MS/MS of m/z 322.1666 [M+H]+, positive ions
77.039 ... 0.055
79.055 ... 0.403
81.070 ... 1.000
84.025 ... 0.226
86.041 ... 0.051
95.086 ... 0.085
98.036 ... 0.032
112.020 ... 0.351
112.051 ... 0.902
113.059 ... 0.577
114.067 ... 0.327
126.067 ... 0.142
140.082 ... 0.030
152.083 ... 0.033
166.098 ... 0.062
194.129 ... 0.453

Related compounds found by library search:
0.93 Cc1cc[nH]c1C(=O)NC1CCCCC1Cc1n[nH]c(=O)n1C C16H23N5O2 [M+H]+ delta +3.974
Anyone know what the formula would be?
C15H20FN5O2
Which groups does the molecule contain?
amide; aryl fluoride
Annotated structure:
Cn1c(CC2CCCCC2NC(=O)c2cc(F)c[nH]2)n[nH]c1=O
MS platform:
Bruker timsTOF Pro 2
Energy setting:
60 eV
Collision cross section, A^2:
177.8
